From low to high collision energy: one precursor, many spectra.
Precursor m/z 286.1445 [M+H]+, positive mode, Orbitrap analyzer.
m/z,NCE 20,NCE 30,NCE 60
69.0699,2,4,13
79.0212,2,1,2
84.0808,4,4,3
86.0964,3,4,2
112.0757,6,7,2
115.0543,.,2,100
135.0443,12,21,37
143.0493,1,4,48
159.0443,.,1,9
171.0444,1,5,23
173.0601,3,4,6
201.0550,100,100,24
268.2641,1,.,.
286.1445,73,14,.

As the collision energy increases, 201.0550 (C12H9O3+) gives way to 115.0543 (C9H7+) as the dominant ion.
FRAGMENTS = 201.0550 C12H9O3+, 171.0444 C11H7O2+, 143.0493 C10H7O+, 135.0443 C8H7O2+, 115.0543 C9H7+, 69.0699 C5H9+
FORMULA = C17H19NO3
CLASS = Alkaloids and derivatives
NAME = piperine
SMILES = O=C(C=CC=Cc1ccc2c(c1)OCO2)N1CCCCC1
REPORTED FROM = Piper nigrum, Piper longum, Piper retrofractum and 14 more
